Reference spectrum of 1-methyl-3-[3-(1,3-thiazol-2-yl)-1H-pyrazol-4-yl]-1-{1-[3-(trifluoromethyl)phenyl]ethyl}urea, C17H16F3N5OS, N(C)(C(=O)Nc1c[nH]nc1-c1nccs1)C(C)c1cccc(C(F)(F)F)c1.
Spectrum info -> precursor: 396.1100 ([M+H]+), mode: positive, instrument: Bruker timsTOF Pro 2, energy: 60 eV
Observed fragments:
<mz_values>110.006 111.001 113.017 122.006 123.014 133.045 137.017 139.013 153.052 165.018 167.040 173.058 193.019 195.016</mz_values>
<intensity_values>0.260 0.160 0.024 0.041 0.084 0.323 0.904 0.048 0.219 0.090 0.023 0.100 1.000 0.060</intensity_values>
<assignment>"" "" "" "" "" "C9H6F+" "" "" "" "" "" "C9H8F3+" "C7H5N4OS+" ""</assignment>
CCS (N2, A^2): 185.4
